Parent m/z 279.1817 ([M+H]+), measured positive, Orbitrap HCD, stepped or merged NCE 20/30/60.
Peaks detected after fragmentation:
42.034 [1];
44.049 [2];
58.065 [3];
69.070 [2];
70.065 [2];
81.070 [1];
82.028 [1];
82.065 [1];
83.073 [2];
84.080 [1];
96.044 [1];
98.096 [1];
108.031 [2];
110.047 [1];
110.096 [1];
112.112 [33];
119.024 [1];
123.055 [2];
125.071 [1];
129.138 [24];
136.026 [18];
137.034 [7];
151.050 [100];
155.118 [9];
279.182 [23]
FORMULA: C14H22N4O2
FRAGMENTS: 155.118 C8H15N2O+; 151.050 C7H7N2O2+; 136.026 C6H4N2O2+; 129.138 C7H17N2+; 112.112 C7H14N+
RDBE: 6
SMILES: COc1ccc(NC(=O)NCC2CCN(C)CC2)cn1
